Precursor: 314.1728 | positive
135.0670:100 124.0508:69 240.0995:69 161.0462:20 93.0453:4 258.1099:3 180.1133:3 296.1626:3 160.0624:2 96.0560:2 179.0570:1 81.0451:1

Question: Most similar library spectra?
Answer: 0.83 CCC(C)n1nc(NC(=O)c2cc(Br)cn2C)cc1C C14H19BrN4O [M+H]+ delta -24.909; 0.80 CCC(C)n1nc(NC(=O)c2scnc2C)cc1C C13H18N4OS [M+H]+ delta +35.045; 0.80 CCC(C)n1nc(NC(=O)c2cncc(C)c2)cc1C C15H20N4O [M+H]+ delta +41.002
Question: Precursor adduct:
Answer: [M+H]+
Question: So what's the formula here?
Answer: C15H19N7O
Question: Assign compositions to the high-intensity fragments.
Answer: 240.0995 C11H10N7+, 135.0670 C6H7N4+, 124.0508 C5H6N3O+
Question: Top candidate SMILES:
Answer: CCC(C)n1nc(NC(=O)c2nc3nccc(C)n3n2)cc1C
Question: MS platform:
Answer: Bruker timsTOF Pro 2
Question: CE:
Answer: 40 eV
Question: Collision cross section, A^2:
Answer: 178.6
